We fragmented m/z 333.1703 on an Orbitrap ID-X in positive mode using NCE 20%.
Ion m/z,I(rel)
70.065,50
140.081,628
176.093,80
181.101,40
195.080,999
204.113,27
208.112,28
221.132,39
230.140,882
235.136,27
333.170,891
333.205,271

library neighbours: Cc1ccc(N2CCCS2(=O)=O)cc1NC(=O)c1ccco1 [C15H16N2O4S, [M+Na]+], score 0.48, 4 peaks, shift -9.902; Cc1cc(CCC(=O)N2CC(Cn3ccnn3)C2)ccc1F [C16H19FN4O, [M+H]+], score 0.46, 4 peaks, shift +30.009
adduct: [M+H]+
formula: C20H20N4O
precursor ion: C20H21N4O+
smiles: Cc1ccc(-c2ccc(C(=O)N3CC(Cn4ccnn4)C3)cc2)cc1
